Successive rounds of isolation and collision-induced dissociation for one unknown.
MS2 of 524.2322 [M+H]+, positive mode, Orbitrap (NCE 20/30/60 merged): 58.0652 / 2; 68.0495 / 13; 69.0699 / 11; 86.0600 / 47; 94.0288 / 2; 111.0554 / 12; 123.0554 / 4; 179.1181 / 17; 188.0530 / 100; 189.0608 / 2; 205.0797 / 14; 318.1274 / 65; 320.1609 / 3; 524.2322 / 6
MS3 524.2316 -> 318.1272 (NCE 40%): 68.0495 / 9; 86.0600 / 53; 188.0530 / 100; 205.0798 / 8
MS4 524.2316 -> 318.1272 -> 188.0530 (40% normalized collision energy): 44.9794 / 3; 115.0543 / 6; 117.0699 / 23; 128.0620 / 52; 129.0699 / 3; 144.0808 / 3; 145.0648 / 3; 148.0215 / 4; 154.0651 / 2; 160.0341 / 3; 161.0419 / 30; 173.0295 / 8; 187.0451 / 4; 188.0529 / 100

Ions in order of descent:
C27H34N5O4S+ -(C11H14N2O2)-> C16H20N3O2S+ -(C5H10N2O2)-> C11H10NS+
- Best-fit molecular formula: C27H33N5O4S
- Predicted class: Amino acids, peptides, and analogues
- Can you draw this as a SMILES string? c1(CNC(=O)C2CC(O)CN2C(=O)C(NC(=O)C2(C#N)CC2)C(C)(C)C)ccc(-c2scnc2C)cc1
